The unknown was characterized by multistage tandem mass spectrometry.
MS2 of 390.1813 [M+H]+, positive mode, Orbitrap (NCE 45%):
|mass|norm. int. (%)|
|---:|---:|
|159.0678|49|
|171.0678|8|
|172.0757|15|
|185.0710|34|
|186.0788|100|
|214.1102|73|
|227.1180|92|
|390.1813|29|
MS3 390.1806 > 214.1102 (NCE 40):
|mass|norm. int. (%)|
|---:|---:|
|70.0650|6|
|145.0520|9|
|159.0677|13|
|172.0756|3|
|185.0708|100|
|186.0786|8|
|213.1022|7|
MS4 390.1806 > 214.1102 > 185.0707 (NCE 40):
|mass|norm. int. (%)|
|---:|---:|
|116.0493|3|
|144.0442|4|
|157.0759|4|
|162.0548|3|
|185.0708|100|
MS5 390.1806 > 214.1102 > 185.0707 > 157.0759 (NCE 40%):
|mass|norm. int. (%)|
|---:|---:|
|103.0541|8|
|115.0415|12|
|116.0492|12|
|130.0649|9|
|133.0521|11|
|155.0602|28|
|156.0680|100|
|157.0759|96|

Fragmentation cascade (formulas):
C23H24N3O3+ -(C10H10NO2)-> C13H14N2O+ -(C2H5)-> C11H9N2O+ -(CO)-> C10H9N2+
Proposed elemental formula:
C23H23N3O3
What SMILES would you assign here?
CC(=O)c1ccc(NC(=O)COc2cccc3ccc(N4CCCC4)nc23)cc1
